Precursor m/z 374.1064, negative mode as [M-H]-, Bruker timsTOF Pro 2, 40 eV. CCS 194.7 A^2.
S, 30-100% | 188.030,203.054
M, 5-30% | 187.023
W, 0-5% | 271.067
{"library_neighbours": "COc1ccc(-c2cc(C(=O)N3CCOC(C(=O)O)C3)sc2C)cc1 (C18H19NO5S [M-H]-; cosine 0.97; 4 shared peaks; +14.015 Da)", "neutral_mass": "375.1140", "formula": "C19H21NO5S", "precursor_ion": "C19H20NO5S-", "fragments": "203.054 C12H11OS-; 188.030 C11H8OS-; 187.023 C11H7OS-", "smiles": "COc1ccc(-c2cc(C(=O)N3CC(C)OC(C(=O)O)C3)sc2C)cc1"}
